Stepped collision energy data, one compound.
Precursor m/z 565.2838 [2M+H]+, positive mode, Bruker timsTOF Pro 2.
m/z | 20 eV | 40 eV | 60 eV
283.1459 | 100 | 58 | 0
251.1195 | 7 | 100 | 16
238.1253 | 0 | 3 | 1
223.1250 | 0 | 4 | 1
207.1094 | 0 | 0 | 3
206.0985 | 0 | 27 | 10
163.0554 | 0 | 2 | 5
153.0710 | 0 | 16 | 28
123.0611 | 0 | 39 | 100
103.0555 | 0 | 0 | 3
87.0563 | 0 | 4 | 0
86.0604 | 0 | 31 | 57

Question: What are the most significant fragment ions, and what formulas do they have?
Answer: 251.1195 C13H16FN2O2+, 153.0710 C9H10FO+, 86.0604 C4H8NO+
Question: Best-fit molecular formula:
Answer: C14H19FN2O3
Question: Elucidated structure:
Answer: COCc1cc(CNC(=O)C2COCCN2)ccc1F
